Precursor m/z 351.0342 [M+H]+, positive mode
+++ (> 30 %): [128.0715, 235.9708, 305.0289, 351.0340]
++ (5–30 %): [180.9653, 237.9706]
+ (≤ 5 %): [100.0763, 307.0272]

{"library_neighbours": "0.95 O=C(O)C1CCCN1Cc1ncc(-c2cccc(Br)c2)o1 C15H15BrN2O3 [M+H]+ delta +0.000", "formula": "C15H15BrN2O3", "neutral_losses": "CH2O2 (formic acid (or H2O + CO)) to 305.0289", "smiles": "c1nc(CN2CCCC2C(=O)O)oc1-c1ccccc1Br", "instrument": "Bruker timsTOF Pro 2", "collision_energy": "20 eV", "ccs": "171.6"}
